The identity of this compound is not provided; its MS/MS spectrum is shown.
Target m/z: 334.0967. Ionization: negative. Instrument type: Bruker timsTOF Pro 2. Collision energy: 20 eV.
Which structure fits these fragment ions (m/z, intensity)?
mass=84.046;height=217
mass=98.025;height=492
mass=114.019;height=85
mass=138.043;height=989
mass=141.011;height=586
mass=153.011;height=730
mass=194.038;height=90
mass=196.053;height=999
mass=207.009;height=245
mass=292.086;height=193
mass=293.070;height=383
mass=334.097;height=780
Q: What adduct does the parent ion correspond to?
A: [M-H]-
Q: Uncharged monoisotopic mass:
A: 335.1037
Q: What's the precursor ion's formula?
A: C16H17ClN3O3-
Q: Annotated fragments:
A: 196.053 C10H11ClNO-, 153.011 C8H6ClO-, 141.011 C7H6ClO-
Q: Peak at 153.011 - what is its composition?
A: C8H6ClO-
Q: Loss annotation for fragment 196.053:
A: C6H6N2O2
Q: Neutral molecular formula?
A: C16H18ClN3O3
Q: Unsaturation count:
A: 9
Q: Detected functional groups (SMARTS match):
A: urea, benzene ring, morpholine, aryl chloride
Q: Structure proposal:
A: c1cccc(Cl)c1C1CN(C(=O)Nc2c(C)noc2C)CCO1
